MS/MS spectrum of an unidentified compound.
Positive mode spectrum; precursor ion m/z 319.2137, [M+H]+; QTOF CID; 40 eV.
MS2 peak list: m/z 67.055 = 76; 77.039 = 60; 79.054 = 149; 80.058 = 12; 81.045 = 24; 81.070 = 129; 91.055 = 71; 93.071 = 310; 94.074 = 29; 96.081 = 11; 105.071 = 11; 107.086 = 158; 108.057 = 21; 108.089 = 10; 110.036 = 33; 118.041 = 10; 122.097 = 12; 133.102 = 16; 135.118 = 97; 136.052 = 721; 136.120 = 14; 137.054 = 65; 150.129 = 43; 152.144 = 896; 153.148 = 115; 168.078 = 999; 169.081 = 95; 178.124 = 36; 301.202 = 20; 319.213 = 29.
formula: C17H26N4O2
smiles: COCCn1ccc(NC(=O)N2CCCC3(CC=CCC3)C2)n1
